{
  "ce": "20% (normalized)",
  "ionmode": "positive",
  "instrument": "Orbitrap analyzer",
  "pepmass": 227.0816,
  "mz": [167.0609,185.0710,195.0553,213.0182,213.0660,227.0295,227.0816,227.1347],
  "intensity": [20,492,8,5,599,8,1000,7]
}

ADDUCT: [M+H]+
FORMULA: C13H10N2O2
SMILES: COC(=O)c1nccc2c1[nH]c1ccccc12
NAME: Methyl 9H-pyrido(3,4-b)indole-1-carboxylate
